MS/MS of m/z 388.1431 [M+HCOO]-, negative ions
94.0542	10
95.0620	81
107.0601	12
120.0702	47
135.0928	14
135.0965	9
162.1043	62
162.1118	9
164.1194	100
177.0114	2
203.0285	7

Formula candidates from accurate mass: C19H22ClN3O (-0.7 ppm), C11H26ClN5O3S (+1.2 ppm), C18H27Cl2NO (-6.0 ppm); 49 CHNOPSFCl formulas within 10 ppm
Write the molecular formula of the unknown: C19H22ClN3O
Q: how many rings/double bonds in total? 10
Elucidated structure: Cc1cc(C2CCCN(C(=O)C3CC3c3cccc(Cl)c3)C2)n[nH]1
MS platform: Bruker timsTOF Pro 2
Collision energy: 60 eV
Collision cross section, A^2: 196.3
